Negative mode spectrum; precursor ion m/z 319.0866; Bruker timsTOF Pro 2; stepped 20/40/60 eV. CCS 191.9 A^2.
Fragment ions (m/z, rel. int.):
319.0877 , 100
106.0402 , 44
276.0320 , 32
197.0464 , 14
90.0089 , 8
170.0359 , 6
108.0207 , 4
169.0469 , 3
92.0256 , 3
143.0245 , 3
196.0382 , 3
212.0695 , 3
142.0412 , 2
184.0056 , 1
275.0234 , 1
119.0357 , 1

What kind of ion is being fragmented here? [M-H]-
Calc. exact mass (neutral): 320.0943
Best-matching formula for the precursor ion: C14H15N4O3S-
What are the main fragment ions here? 276.0320 C11H8N4O3S-, 106.0402 C5H4N3-, 92.0256 C4H2N3-, 90.0089 C4N3-
Interpret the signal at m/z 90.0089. C4N3-
To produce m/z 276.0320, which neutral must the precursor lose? C3H7
Which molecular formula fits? C14H16N4O3S
Equivalents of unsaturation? 9
Which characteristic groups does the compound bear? nitrile; sulfonamide; benzene ring; pyrazole
Annotation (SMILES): CC(C)Oc1ccc(S(=O)(=O)Nc2nn(C)cc2C#N)cc1
